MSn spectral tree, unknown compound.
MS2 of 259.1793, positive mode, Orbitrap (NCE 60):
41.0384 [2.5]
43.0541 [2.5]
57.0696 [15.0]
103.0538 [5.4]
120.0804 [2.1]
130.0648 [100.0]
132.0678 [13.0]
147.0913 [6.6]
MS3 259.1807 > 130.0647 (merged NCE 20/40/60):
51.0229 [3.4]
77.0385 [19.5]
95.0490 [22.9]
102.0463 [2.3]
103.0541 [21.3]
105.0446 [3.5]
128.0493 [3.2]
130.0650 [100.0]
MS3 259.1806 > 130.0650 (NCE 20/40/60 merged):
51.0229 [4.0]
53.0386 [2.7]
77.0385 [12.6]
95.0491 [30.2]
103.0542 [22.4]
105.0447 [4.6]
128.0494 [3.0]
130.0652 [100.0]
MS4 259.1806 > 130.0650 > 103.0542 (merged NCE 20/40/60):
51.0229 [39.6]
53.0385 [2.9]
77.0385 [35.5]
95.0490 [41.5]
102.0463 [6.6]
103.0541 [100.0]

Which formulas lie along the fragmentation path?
C16H23N2O+ -(C7H15NO)-> C9H8N+ -(CHN)-> C8H7+
Q: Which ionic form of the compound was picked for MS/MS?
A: [M+H]+
Q: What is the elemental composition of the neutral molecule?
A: C16H22N2O
Q: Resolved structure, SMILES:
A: Cc1[nH]c2ccccc2c1NC(=O)CCC(C)(C)C
